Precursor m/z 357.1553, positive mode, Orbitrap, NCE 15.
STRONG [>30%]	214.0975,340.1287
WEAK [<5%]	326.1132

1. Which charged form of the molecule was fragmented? [M+NH4]+
2. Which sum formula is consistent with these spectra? C18H17N3O4
3. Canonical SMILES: COC(=O)c1ccc(Cn2nc(C3CC3)n(-c3ccccc3)c2=O)o1
